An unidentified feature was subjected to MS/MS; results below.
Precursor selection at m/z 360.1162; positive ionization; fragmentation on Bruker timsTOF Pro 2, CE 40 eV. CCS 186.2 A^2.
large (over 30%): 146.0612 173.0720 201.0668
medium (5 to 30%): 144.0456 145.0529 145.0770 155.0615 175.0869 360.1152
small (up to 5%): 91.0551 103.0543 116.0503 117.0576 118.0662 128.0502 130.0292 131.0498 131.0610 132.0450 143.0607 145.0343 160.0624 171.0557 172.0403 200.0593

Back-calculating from [M+H]+, 360.1162 - 1.0073 yields a neutral mass of 359.1089 Da.
For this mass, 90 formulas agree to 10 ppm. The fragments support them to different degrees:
C13H13N9O4 -0.4 ppm, 100%
C15H16F3N3O4 -1.0 ppm, 100%
C18H15F2N3O3 +2.2 ppm, 100%
Coverage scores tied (C18H15F2N3O3, C13H13N9O4); formula set to C18H15F2N3O3 (+2.2 ppm, RDBE 12).
Taking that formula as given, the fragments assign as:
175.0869 C10H11N2O+, loss of C8H5F2NO2
160.0624 C9H8N2O+, loss of C9H8F2NO2
145.0343 C6H5F2NO+, loss of C12H11N2O2
Annotated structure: N-(3,5-difluoro-4-methoxyphenyl)-2-(3-methyl-4-oxo-3,4-dihydrophthalazin-1-yl)acetamide (C18H15F2N3O3), COc1c(F)cc(NC(=O)Cc2nn(C)c(=O)c3ccccc23)cc1F
